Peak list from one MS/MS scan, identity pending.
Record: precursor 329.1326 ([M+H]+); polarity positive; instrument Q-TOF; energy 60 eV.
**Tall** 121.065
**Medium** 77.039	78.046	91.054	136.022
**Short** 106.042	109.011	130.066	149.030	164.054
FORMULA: C18H20N2O2S
GROUPS: amide, methoxy, aniline nitrogen, thioether, benzene ring
SMILES: COc1ccc(CNC(=O)CN2CCSc3ccccc32)cc1
